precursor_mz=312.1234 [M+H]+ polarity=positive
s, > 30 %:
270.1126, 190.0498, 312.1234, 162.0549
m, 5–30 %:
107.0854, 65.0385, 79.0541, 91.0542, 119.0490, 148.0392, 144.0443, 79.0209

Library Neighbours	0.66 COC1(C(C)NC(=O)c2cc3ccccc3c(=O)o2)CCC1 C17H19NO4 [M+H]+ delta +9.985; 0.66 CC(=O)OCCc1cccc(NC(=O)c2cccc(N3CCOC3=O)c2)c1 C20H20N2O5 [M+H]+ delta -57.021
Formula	C18H17NO4
Precursor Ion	C18H18NO4+
Neutral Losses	C2H2O (ketene) to 270.1126
Groups	ester, imide, benzene ring
Smiles	CC(=O)Oc1ccc(N2C(=O)C3C4C=CC(CC4)C3C2=O)cc1
Instrument	Orbitrap ID-X, MSn scans merged into one pseudo-MS2
Collision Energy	stepped or merged NCE 20/30/40/60
